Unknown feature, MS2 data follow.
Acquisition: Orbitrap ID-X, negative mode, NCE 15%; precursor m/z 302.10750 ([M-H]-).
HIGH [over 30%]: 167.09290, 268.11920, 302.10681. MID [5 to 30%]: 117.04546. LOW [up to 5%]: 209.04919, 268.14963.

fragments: 209.04919 C8H9N4OS-, 167.09290 C7H11N4O-, 117.04546 C7H5N2-
formula: C14H17N5OS
rdbe: 9
smiles: Cc1cnn(CCC(=O)NNC(=S)Nc2ccccc2)c1
name: 2-[3-(4-methyl-1H-pyrazol-1-yl)propanoyl]-N-phenylhydrazinecarbothioamide
